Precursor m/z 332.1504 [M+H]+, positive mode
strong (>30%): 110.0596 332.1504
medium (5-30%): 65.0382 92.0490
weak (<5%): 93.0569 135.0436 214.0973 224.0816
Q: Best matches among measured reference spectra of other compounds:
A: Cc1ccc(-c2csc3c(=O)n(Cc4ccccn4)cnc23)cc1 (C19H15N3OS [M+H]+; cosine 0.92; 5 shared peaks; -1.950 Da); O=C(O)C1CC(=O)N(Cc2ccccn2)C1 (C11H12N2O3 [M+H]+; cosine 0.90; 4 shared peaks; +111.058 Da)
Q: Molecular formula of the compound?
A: C19H17N5O
Q: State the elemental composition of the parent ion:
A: C19H18N5O+
Q: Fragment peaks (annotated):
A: 92.0490 C6H6N+
Q: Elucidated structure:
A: Cc1ccc(-n2ncc3c(=O)n(Cc4ccccn4)cnc32)c(C)c1
Q: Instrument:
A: Orbitrap ID-X
Q: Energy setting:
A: merged NCE 15/20/45/60
